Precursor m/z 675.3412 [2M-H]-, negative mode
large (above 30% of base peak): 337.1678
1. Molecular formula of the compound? C19H22N4O2
2. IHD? 11
3. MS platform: Bruker timsTOF Pro 2
4. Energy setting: 20 eV
5. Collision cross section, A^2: 259.0
